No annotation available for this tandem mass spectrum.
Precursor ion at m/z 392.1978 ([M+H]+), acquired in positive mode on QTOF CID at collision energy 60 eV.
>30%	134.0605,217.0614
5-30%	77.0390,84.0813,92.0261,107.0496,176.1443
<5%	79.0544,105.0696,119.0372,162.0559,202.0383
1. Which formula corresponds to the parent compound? C23H25N3O3
2. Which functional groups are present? amide, phenol, methoxy, benzene ring, piperidine, pyrazole
3. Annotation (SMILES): COc1ccc(-n2cc(O)c(C(=O)N3CCC(c4ccccc4C)CC3)n2)cc1
4. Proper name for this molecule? 1-(4-methoxyphenyl)-3-[4-(2-methylphenyl)piperidine-1-carbonyl]-1H-pyrazol-4-ol
